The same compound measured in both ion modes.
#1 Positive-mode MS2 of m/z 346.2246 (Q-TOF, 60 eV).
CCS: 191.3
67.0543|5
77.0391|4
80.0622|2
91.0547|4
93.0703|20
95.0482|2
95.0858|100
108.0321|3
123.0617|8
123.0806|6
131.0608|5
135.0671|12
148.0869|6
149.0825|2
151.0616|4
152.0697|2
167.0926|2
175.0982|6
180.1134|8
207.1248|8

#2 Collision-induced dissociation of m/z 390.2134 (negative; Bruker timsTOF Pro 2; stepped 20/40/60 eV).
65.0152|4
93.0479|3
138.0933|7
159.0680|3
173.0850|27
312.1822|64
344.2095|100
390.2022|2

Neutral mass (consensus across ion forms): 345.2173 from 346.2246 as [M+H]+, 345.2152 from 390.2134 as [M+HCOO]-
- What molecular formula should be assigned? C18H27N5O2
- Exercise: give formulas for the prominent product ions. from the [M+HCOO]- precursor, 344.2095 C18H26N5O2-; 312.1822 C17H22N5O-; 173.0850 C9H9N4-; 159.0680 C8H7N4-; 138.0933 C8H12NO-
- Structure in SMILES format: COC1CC(CNC(=O)C(C)=C2CCCC2)N(c2cc(N)ncn2)C1
- Best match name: N-{[(2R,4R)-1-(6-aminopyrimidin-4-yl)-4-methoxypyrrolidin-2-yl]methyl}-2-cyclopentylidenepropanamide
